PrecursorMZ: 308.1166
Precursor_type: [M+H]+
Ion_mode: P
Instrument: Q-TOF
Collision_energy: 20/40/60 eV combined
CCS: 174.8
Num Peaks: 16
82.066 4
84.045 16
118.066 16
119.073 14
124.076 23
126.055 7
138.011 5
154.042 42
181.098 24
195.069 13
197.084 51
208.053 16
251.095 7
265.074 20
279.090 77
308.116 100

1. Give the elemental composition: C15H18ClN3O2
2. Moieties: amide, lactam, aniline nitrogen, benzene ring, piperazine, aryl chloride
3. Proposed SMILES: O=C1CC(C(=O)N2CCN(c3ccccc3Cl)CC2)CN1
